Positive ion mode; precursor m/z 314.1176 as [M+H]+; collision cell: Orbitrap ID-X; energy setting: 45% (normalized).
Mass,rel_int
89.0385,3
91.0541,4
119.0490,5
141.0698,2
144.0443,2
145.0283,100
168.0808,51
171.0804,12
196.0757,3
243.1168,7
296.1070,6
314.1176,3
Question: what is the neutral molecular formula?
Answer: C21H15NO2
Question: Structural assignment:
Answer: O=C(Nc1ccc2c3c(cccc13)CC2)c1cc2ccccc2o1
